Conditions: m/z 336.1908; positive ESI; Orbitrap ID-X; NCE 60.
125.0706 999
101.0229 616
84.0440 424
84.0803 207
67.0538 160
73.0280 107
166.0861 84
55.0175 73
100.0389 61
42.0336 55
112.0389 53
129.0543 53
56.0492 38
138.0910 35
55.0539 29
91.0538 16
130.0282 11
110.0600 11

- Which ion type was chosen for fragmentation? [M+H]+
- Possible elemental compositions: C12H26ClN7O2 (-0.4 ppm), C12H25F4N3O3 (+1.0 ppm), C17H25N3O4 (-2.9 ppm), C17H31ClFNS (-4.3 ppm); 13 CHNOPSFCl formulas within 5 ppm
- Deduce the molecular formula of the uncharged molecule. C17H25N3O4
- Assign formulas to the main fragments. 166.0861 C9H12NO2+, 125.0706 C6H9N2O+, 101.0229 C4H5O3+, 84.0803 C5H10N+, 84.0440 C4H6NO+, 73.0280 C3H5O2+, 67.0538 C5H7+, 55.0175 C3H3O+
- Predicted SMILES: N1(C(=O)CCC(=O)OCC)CCC(Oc2cc(C)nc(C)n2)CC1
